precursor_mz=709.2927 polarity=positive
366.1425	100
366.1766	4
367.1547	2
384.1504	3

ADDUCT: [2M+Na]+
FORMULA: C18H21N3O4
FRAGMENTS: 366.1425 C18H21N3NaO4+
INSTRUMENT: Bruker timsTOF Pro 2
COLLISION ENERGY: 20 eV
CCS: 250.5
